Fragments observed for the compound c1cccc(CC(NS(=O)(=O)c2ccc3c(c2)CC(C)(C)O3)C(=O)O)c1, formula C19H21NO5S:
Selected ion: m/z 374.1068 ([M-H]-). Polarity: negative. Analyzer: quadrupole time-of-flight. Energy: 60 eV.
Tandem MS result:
63.9613 12 O2S-
72.0078 3 C2H2NO2-
77.9642 12 NO2S-
78.9717 4 HNO2S-
79.9806 8 H2NO2S-
107.0370 5
120.0439 3
146.0731 12 C10H10O-
147.0815 100 C10H11O-
162.0684 3
162.0922 2
163.0765 10
211.0428 56 C10H11O3S-
226.0540 92 C10H12NO3S-
